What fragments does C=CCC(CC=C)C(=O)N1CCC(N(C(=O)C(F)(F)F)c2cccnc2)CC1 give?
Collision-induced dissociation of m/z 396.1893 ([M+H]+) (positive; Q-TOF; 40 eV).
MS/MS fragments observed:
strong, over 30%: 67.054 [C5H7+], 84.081 [C5H10N+], 95.086 [C7H11+], 191.043 [C7H6F3N2O+] | medium, 5 to 30%: 79.054 [C6H7+], 82.065 [C5H8N+], 93.070 [C7H9+], 121.040 [C6H5N2O+], 143.042, 173.033 [C7H4F3N2+], 206.154 [C13H20NO+], 229.060 [C10H8F3N2O+], 272.065 [C11H9F3N3O2+], 274.116 [C12H15F3N3O+], 300.097 [C13H13F3N3O2+], 396.191 [C20H25F3N3O2+]
Ion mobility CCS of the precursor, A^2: 189.1
